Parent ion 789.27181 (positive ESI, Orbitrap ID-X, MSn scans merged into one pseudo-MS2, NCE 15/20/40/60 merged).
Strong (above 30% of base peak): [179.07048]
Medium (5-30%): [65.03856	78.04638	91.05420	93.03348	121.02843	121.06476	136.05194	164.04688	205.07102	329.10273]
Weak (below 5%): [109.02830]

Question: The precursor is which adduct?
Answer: [M+NH4]+
Question: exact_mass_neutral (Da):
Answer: 771.2374
Question: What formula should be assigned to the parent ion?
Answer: C37H45N2O17+
Question: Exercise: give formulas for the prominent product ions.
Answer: 205.07102 C8H13O6+, 179.07048 C10H11O3+, 136.05194 C8H8O2+, 121.02843 C7H5O2+, 93.03348 C6H5O+
Question: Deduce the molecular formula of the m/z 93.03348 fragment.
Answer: C6H5O+
Question: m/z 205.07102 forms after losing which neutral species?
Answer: C29H32N2O11
Question: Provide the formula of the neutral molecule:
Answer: C37H41NO17
Question: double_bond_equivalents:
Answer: 18
Question: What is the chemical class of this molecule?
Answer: Tannins / Hydrolyzable tannins
Question: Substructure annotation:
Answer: carboxylic acid, ester, amide, phenol, alcohol, methoxy, glycoside
Question: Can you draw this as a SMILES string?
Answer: COc1cc(C)c(C(=O)Oc2cc(C)c(C(=O)Oc3cc(C)c(C(=O)NC(C)C(=O)O)c(O)c3)c(OC3OC(CO)C(O)C(O)C3OC(C)=O)c2)c(OC)c1
Question: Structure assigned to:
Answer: Amidepsine H
